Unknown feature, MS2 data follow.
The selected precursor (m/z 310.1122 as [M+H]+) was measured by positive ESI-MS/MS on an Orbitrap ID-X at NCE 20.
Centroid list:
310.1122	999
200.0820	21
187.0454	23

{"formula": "C16H15N5S", "name": "2-methyl-4-[3-(propan-2-yl)[1,2,4]triazolo[3,4-b][1,3,4]thiadiazol-6-yl]quinoline", "smiles": "Cc1cc(-c2nn3c(C(C)C)nnc3s2)c2ccccc2n1"}
